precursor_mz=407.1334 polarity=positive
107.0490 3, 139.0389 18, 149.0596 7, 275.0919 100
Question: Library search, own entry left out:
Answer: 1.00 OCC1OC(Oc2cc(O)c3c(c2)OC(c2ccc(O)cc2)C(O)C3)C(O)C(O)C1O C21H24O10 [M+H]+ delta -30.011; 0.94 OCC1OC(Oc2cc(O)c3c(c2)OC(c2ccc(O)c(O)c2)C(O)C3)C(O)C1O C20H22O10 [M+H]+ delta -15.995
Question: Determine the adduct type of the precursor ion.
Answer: [M+H]+
Question: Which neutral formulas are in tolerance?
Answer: C20H22O9 (-0.6 ppm), C16H27ClN4O2S2 (-0.7 ppm), C19H25F3O2S2 (+3.2 ppm), C20H26Cl2F2O2 (-4.1 ppm), C16H24ClFN4O3S (+4.8 ppm); 90 CHNOPSFCl formulas within 5 ppm
Question: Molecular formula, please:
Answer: C20H22O9
Question: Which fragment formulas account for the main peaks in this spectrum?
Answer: 275.0919 C15H15O5+, 149.0596 C9H9O2+, 139.0389 C7H7O3+
Question: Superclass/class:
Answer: Flavonoid glycosides
Question: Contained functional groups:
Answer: phenol; alcohol; benzene ring
Question: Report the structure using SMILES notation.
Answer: OCC1OC(Oc2cc(O)c3c(c2)OC(c2ccc(O)cc2)C(O)C3)C(O)C1O
Question: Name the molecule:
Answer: 3,5-Dihydroxy-2-(4-hydroxyphenyl)-3,4-dihydro-2H-chromen-7-yl pentofuranoside
Question: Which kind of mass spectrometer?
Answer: Orbitrap ID-X
Question: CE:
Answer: 15% (normalized)
